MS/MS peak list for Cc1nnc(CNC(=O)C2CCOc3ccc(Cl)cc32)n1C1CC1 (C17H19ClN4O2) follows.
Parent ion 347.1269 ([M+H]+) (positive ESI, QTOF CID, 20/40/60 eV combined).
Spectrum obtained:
347.127:100[C17H20ClN4O2+] 167.026:21[C9H8ClO+] 165.011:3[C9H6ClO+] 153.114:46[C7H13N4+] 139.031:14[C8H8Cl+] 136.088:27[C7H10N3+] 132.058:8 131.050:4[C9H7O+] 124.087:10[C6H10N3+] 103.055:10[C8H7+] 96.056:2[C4H6N3+] 84.056:3[C3H6N3+]
CCS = 179.3
